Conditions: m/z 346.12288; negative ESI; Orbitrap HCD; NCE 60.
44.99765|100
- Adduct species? [M+HCOO]-
- Which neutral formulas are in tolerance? C16H19N3OS (-0.7 ppm), C8H21ClFN7S (-1.6 ppm), C11H22F2NO4P (-2.6 ppm), C12H22ClF2NO3 (-3.2 ppm), C9H16FN9S (+4.4 ppm); 14 CHNOPSFCl formulas within 5 ppm
- Formula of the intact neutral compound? C16H19N3OS
- Give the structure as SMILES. O=C(NCc1cncc(-c2cccs2)c1)NC1CCCC1
